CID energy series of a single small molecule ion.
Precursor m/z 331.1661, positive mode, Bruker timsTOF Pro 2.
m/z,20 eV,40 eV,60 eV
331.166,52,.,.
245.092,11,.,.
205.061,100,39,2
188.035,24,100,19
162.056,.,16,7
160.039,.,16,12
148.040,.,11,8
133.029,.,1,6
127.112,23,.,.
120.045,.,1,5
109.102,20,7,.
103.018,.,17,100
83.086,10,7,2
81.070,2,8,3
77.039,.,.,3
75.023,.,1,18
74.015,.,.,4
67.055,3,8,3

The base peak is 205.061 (C10H9N2O3+) when the collision energy is low and 103.018 (C7H3O+) when it is high.
Adduct	[M+H]+
Fragments	245.092 C13H13N2O3+; 205.061 C10H9N2O3+; 188.035 C10H6NO3+; 162.056 C9H8NO2+; 160.039 C9H6NO2+; 148.040 C8H6NO2+; 127.112 C8H15O+; 109.102 C8H13+
Formula	C18H22N2O4
Smiles	C1CC(C(CC)NC(=O)c2ccc3c(c2)C(=O)N(C)C3=O)CCO1
